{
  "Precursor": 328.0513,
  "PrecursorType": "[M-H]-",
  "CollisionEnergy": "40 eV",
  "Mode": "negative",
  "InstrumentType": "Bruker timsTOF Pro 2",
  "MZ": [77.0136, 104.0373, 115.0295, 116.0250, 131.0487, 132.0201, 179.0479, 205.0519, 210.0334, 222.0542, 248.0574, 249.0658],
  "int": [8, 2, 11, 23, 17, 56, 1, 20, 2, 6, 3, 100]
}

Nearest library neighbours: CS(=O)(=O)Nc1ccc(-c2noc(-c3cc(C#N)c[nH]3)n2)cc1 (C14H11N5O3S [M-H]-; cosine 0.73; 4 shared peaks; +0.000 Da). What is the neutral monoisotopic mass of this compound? 329.0583. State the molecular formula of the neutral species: C14H11N5O3S. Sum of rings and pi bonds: 12. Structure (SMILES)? CS(=O)(=O)Nc1cccc(-c2noc(-c3cc(C#N)c[nH]3)n2)c1.
